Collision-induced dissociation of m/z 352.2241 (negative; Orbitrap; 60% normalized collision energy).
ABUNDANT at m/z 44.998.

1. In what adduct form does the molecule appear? [M+HCOO]-
2. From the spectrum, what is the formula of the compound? C17H29N3O2
3. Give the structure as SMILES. C1CCC2CCC(NC(=O)N3CC(C)C(C(N)=O)C3)CC2C1
